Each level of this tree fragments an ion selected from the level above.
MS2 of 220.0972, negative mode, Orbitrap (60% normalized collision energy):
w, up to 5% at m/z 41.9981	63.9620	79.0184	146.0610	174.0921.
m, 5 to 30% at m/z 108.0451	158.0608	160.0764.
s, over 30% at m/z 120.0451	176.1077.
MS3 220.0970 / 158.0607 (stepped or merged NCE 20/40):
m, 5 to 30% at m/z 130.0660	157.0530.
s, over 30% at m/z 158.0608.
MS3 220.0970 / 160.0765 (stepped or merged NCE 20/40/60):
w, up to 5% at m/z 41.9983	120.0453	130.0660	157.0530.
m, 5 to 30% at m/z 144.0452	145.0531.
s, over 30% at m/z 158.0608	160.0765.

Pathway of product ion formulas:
C12H14NO3-, minus C2H6O2 gives C10H8NO-
C12H14NO3-, minus C2H4O2 gives C10H10NO-
Question: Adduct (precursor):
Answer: [M-H]-
Question: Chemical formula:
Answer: C12H15NO3
Question: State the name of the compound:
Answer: 6,6-dimethyl-2-oxo-1,2,5,6,7,8-hexahydroquinoline-3-carboxylic acid
Question: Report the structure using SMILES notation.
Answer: CC1(C)CCc2[nH]c(=O)c(C(=O)O)cc2C1
